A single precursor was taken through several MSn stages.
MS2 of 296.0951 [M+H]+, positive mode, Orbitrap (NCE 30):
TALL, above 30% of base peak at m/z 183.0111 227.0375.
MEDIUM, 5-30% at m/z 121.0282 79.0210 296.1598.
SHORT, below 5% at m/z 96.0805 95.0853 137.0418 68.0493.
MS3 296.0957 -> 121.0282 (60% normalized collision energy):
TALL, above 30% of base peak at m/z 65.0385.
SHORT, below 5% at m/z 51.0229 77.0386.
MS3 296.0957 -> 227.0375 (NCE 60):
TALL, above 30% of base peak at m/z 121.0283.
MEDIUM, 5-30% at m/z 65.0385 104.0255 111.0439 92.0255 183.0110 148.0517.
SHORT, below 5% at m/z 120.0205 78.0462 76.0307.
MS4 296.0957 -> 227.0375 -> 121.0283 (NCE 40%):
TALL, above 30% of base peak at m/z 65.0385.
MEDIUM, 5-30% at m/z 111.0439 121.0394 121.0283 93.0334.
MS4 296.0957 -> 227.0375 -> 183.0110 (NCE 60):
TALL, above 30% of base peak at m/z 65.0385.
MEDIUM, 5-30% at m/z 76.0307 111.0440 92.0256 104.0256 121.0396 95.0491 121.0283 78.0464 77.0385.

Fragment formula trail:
C14H18NO4S+ -(C7H13NO2S)-> C7H5O2+
C14H18NO4S+ -(C4H7N)-> C10H11O4S+ -(C3H6O2S)-> C7H5O2+
C14H18NO4S+ -(C4H7N)-> C10H11O4S+ -(C2H4O)-> C8H7O3S+
Q: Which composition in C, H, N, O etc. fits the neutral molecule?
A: C14H17NO4S
Q: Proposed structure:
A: CS(=O)(=O)c1ccc(C(=O)N2CCOCC23CC3)cc1
